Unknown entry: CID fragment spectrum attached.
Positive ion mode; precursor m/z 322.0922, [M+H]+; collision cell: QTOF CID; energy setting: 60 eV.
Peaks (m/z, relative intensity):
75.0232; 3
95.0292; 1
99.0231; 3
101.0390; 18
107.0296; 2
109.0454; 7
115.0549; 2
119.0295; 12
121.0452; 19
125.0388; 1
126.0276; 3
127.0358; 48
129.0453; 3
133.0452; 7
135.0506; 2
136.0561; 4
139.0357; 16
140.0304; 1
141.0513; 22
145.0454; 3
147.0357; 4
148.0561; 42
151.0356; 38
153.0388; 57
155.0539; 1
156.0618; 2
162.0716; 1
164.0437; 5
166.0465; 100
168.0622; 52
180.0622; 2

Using [M+H]+, the arithmetic 322.0922 - 1.0073 gives 321.0849 Da for M.
Candidate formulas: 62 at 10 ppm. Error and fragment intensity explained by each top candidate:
C11H11F4N5O2 +0.1 ppm, 99%
C13H17F2NO4S +0.9 ppm, 96%
C12H15F3N3O2P -1.5 ppm, 99%
C14H10F3N5O +3.7 ppm, 99%
Fragment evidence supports C13H17F2NO4S and C11H11F4N5O2 equally; accepted formula C13H17F2NO4S at +0.9 ppm with RDBE 5.
Breaking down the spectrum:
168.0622 C9H8F2N+, loss of C4H10O4S
166.0465 C9H6F2N+, loss of C4H12O4S
151.0356 C9H5F2+, loss of C4H13NO4S
148.0561 C9H7FN+, loss of C4H11FO4S
141.0513 C8H7F2+, loss of C5H11NO4S
139.0357 C8H5F2+, loss of C5H13NO4S
127.0358 C7H5F2+, loss of C6H13NO4S
121.0452 C8H6F+, loss of C5H12FNO4S
101.0390 C8H5+, loss of C5H13F2NO4S
Which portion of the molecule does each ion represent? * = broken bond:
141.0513 *CC(*)c1ccc(F)cc1F
139.0357 *CC(*)c1ccc(F)cc1F
127.0358 *C(*)c1ccc(F)cc1F
Everything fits COCCS(=O)(=O)N1CCOC(c2ccc(F)cc2F)C1, a C13H17F2NO4S molecule.
